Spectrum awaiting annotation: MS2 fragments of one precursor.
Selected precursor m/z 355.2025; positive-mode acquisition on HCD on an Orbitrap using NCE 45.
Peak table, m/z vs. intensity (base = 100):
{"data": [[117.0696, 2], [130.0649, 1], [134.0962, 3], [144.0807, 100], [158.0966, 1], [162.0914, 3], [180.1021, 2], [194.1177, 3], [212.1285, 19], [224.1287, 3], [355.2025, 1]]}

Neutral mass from [M+H]+: 355.2025 - 1.0073 = 354.1952 Da.
A 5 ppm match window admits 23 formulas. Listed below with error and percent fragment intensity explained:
C14H26N8OS +0.6 ppm, 100%
C18H27FN2O4 -0.7 ppm, 100%
C21H26N2O3 +2.5 ppm, 100%
C19H28F2N2S +3.1 ppm, 94%
C11H24F2N8O3 +3.6 ppm, 89%
Candidate C21H26N2O3 preferred (+2.5 ppm, RDBE 10); candidates such as C14H26N8OS achieve the same coverage only with more heteroatom kinds.
MS2 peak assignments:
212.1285 C11H18NO3+, loss of C10H9N
194.1177 C11H16NO2+, loss of C10H11NO
144.0807 C10H10N+, loss of C11H17NO3
134.0962 C9H12N+, loss of C12H15NO3
Structural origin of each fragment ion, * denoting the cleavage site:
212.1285 *C1CC2C(CCC(O)C2C(=O)OC)CN1*
144.0807 *CCc1c(*)[nH]c2ccccc12
Which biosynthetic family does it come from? Alkaloids; Tryptophan alkaloids; Yohimbine-like alkaloids
Common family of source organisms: Apocynaceae
Taken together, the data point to COC(=O)C1C(O)CCC2CN3CCc4c([nH]c5ccccc45)C3CC21 (C21H26N2O3).
